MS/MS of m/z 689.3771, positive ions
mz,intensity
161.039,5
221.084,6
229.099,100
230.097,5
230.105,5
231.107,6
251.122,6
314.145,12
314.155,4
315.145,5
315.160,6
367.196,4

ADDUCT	[2M+H]+
FORMULA	C18H24N4O3
FRAGMENTS	229.099 C13H13N2O2+
GROUPS	amide; benzene ring; imidazole
SMILES	CNC(=O)CCN(C)C(=O)c1ccc2c(c1)[nH]c(=O)n2C1CCCC1
INSTRUMENT	Bruker timsTOF Pro 2
COLLISION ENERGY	60 eV
CCS	255.5
